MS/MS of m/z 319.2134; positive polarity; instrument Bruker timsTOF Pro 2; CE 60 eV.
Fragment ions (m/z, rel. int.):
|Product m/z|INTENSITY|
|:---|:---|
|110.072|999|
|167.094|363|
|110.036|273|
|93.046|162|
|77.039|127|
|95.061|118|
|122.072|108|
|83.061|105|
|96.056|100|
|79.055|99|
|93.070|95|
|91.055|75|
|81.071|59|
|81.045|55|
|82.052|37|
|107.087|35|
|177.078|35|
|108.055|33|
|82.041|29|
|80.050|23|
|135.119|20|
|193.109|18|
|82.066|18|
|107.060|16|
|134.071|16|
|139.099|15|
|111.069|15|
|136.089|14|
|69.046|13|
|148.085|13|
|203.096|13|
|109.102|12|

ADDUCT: [M+H]+
FORMULA: C17H26N4O2
SMILES: CN1CCn2nc(NC(=O)CCC3CCCCCC3)cc2C1=O
